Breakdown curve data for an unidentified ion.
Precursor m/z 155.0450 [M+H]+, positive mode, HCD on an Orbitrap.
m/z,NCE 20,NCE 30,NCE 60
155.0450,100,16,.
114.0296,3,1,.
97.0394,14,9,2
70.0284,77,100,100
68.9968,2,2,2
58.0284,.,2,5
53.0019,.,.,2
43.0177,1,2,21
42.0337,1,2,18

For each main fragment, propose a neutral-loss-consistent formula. 97.0394 C4H5N2O+, 43.0177 C2H3O+. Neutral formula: C6H6N2O3. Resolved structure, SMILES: O=C(O)Cn1cnccc1=O.
